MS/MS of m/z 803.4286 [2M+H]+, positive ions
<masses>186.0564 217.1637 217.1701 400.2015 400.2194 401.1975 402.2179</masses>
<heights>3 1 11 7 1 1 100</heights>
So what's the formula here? C25H27N3O2
Canonical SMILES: O=C(Cc1cc2ccccc2[nH]c1=O)N1CCC2(CCN(Cc3ccccc3)C2)C1
Instrument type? Bruker timsTOF Pro 2
Energy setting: 40 eV
CCS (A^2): 269.8
